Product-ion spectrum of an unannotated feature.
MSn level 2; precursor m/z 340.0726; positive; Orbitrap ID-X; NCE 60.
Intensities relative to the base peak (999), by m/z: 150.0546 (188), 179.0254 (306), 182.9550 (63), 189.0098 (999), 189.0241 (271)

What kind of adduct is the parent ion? [M+H]+. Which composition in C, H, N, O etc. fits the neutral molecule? C19H14ClNO3. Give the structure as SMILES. O=C(Nc1ccc2c(c1)OCCO2)c1cccc2c(Cl)cccc12.
